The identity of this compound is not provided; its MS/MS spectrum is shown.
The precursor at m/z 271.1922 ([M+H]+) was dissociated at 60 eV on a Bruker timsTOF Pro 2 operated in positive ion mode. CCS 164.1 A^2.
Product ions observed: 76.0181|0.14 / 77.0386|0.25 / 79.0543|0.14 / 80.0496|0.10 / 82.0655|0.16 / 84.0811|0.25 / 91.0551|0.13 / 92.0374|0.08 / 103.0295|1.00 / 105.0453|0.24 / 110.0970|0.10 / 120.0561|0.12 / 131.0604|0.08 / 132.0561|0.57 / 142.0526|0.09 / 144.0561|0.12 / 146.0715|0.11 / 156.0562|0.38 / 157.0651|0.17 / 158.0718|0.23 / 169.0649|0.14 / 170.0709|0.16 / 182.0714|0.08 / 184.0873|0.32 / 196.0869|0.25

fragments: 196.0869 C12H10N3+; 184.0873 C11H10N3+; 156.0562 C9H6N3+; 132.0561 C7H6N3+; 105.0453 C6H5N2+; 103.0295 C6H3N2+; 84.0811 C5H10N+; 77.0386 C6H5+
formula: C16H22N4
rdbe: 8
groups: tertiary amine; aniline nitrogen; nitrile; pyridine; pyrrolidine
smiles: CC(C)N1C2CCC1CN(c1ccc(C#N)cn1)CC2
